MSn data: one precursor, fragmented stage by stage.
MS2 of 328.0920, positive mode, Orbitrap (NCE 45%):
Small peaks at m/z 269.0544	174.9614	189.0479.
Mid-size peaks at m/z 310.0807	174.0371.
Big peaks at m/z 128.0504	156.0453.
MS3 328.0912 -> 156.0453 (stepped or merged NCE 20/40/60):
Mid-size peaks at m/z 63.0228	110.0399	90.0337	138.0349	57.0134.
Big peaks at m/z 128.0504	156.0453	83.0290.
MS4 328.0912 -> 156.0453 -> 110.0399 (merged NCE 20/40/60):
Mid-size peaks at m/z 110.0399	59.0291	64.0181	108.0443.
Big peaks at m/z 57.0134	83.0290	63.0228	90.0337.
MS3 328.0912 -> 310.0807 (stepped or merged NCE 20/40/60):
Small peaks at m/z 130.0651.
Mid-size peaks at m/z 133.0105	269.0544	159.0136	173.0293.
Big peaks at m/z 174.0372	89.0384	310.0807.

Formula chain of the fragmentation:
C17H15FN3OS+ -(H2O)-> C17H13FN3S+
- Ion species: [M+H]+
- Formula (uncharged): C17H14FN3OS
- SMILES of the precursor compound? Cc1nc(-c2cccc(NC(=O)c3cc(C)c(F)cn3)c2)cs1
